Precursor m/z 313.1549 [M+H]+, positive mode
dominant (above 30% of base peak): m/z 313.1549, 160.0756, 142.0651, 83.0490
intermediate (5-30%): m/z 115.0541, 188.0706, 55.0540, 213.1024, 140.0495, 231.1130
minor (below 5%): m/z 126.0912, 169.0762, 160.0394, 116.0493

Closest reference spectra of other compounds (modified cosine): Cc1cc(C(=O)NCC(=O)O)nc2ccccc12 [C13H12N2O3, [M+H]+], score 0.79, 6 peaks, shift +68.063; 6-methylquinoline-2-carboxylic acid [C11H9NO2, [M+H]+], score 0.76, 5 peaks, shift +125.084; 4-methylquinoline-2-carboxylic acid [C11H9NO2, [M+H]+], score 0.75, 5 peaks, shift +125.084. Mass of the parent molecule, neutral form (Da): 312.1474. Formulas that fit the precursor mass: C18H20N2O3 (+0.7 ppm), C11H20N8OS (-1.5 ppm), C12H26Cl2N4O (-2.4 ppm); 19 CHNOPSFCl formulas within 5 ppm. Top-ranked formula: C18H20N2O3. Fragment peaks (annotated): 231.1130 C13H15N2O2+; 213.1024 C13H13N2O+; 169.0762 C11H9N2+; 142.0651 C10H8N+; 140.0495 C10H6N+; 126.0912 C7H12NO+; 83.0490 C5H7O+; 55.0540 C4H7+. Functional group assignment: amide; benzene ring; pyridine; morpholine. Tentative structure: c12ccccc1c(C)cc(C(=O)N1CCOCC13CCOC3)n2. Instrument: Orbitrap ID-X. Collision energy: NCE 15/20/30/60 merged.
